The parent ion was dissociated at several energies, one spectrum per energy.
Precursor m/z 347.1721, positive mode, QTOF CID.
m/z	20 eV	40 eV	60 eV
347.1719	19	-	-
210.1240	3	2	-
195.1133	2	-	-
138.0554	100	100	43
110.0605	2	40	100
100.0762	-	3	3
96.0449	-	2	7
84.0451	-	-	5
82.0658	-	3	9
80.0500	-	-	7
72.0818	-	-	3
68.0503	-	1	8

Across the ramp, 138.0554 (C7H8NO2+) is the base peak at the low end and 110.0605 (C6H8NO+) at the high end.
Ionization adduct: [M+H]+. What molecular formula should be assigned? C17H22N4O4. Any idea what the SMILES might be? Cc1cc(CCC(=O)N2CC(C)OC(c3nc(C4CC4)no3)C2)no1.
